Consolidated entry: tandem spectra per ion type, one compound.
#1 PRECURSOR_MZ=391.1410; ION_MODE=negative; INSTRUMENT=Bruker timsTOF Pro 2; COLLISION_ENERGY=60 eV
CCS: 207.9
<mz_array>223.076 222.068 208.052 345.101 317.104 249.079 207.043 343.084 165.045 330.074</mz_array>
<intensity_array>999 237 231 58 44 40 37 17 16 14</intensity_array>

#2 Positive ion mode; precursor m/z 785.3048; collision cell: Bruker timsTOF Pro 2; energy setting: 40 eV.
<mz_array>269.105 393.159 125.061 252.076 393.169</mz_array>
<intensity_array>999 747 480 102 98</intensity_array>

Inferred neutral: 392.1483 from 391.1410 as [M-H]-, 392.1488 from 785.3048 as [2M+H]+
1. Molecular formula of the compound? C21H20N4O4
2. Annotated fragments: from the [2M+H]+ precursor, 269.105 C14H13N4O2+, 252.076 C14H10N3O2+, 125.061 C7H9O2+
3. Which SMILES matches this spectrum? COCC(NC(=O)c1cccc(-c2c[nH]c3nc(=O)n(C)c-3c2)c1)c1ccco1
